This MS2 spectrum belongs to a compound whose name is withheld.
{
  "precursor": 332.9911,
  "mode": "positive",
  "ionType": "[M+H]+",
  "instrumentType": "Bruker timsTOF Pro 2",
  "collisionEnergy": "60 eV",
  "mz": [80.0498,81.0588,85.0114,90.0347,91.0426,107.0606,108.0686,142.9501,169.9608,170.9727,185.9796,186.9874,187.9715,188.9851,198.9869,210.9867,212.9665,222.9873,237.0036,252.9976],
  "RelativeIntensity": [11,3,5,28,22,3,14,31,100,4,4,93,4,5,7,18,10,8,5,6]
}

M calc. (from [M+H]+): 332.9911 - 1.0073 = 331.9838 Da
Allowing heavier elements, C11H13BrN2O3S fits at +2.4 ppm (RDBE 6).
Main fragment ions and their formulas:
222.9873 C9H8BrN2+, loss of C2H6O3S
212.9665 C7H6BrN2O+, loss of C4H8O2S
210.9867 C8H8BrN2+, loss of C3H6O3S
186.9874 C6H8BrN2+, loss of C5H6O3S
169.9608 C6H5BrN+, loss of C5H9NO3S
108.0686 C6H8N2+, loss of C5H6BrO3S
91.0426 C6H5N+, loss of C5H9BrNO3S
90.0347 C6H4N+, loss of C5H10BrNO3S
80.0498 C5H6N+, loss of C6H8BrNO3S
Observed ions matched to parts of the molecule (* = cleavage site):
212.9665 *C(=O)Nc1cc(C)c(Br)cn1
186.9874 *Nc1cc(C)c(Br)cn1
169.9608 *c1cc(C)c(Br)cn1
108.0686 *Nc1cc(C)c(*)cn1
Pretty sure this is Cc1cc(NC(=O)C2CCS(=O)(=O)C2)ncc1Br - formula checks out as C11H13BrN2O3S.
